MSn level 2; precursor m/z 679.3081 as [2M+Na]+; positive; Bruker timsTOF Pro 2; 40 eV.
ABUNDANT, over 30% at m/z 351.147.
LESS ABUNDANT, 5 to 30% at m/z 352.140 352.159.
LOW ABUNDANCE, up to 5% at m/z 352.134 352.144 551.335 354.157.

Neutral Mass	328.1587
Formula	C19H21FN2O2
